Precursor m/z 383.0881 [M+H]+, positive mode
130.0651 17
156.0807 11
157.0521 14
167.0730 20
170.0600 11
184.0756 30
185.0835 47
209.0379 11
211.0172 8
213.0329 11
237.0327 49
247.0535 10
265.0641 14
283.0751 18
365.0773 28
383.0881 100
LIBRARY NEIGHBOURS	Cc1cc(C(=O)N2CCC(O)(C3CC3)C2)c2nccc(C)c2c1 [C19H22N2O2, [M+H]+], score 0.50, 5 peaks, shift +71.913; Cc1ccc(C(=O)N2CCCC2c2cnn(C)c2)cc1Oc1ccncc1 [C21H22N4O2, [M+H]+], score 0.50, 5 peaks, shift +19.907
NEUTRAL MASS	382.0810
FORMULA	C14H17F3N2O5S
FRAGMENTS	365.0773 C14H16F3N2O4S+; 283.0751 C12H15N2O4S+; 237.0327 C10H9N2O3S+; 184.0756 C12H10NO+; 130.0651 C9H8N+
SMILES	NS(=O)(=O)c1ccc(N2CCCC(OCC(F)(F)F)C2)c(C(=O)O)c1
NAME	5-sulfamoyl-2-[3-(2,2,2-trifluoroethoxy)piperidin-1-yl]benzoic acid
INSTRUMENT	Orbitrap ID-X
COLLISION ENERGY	merged NCE 15/20/60
